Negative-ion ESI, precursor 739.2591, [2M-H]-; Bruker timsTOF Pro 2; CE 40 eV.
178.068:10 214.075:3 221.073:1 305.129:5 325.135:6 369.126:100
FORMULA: C20H19FN2O4
FRAGMENTS: 369.126 C20H18FN2O4-; 325.135 C19H18FN2O2-; 305.129 C19H17N2O2-; 178.068 C10H9FNO-
SMILES: O=C(NC(Cc1ccccc1)C(=O)O)c1cc(N2CCCC2=O)ccc1F
NAME: (2S)-2-{[2-fluoro-5-(2-oxopyrrolidin-1-yl)phenyl]formamido}-3-phenylpropanoic acid
